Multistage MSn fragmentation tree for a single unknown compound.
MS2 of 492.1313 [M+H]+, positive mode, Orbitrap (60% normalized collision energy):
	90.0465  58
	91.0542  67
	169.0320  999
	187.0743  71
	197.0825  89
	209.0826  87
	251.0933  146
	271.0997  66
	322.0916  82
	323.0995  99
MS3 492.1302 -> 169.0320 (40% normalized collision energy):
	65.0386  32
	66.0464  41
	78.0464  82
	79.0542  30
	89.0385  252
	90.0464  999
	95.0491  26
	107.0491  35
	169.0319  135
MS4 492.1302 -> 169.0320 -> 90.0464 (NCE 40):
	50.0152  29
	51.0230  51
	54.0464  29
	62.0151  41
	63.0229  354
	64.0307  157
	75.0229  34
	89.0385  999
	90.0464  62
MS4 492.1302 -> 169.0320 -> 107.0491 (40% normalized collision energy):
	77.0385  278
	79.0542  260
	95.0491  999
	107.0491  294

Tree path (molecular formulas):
C22H21F3N5O3S+ -(C16H18FNO3S)-> C6H3F2N4+
Elemental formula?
C22H20F3N5O3S
Predicted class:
Quinolines and derivatives / Quinolones and derivatives
2D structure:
CS(=O)(=O)c1cccc(CNc2nc(Nc3ccc4c(c3)CCC(=O)N4)ncc2C(F)(F)F)c1
